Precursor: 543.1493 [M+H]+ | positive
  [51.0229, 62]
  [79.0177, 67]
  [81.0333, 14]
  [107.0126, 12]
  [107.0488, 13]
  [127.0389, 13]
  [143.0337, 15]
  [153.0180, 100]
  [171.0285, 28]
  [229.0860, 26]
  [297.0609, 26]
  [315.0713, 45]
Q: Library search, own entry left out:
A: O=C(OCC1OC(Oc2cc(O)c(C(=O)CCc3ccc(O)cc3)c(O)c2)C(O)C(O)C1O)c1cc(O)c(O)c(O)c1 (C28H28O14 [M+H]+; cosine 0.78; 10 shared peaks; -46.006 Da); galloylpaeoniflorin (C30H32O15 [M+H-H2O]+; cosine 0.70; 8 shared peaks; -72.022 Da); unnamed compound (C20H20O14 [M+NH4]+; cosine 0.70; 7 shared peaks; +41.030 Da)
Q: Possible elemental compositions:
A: C27H26O12 (-0.7 ppm), C14H31Cl2F2N10O2PS (-2.7 ppm), C25H32Cl2F4O2S (-2.9 ppm), C27H23ClN8OS (+3.0 ppm), C20H22F3N8O5P (+3.2 ppm); 328 CHNOPSFCl formulas within 5 ppm
Q: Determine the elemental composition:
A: C27H26O12
Q: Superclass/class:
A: Stilbenes
Q: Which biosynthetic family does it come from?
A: Shikimates and Phenylpropanoids / Stilbenoids / Monomeric stilbenes
Q: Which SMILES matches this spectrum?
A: O=C(OCC1OC(Oc2ccc(C=Cc3cc(O)cc(O)c3)cc2)C(O)C(O)C1O)c1cc(O)c(O)c(O)c1
Q: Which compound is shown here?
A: Resveratrol 4'-(6-galloylglucoside)
Q: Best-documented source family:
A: Polygonaceae
Q: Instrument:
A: Orbitrap ID-X, MSn scans merged into one pseudo-MS2
Q: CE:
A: merged NCE 15/20/40/60
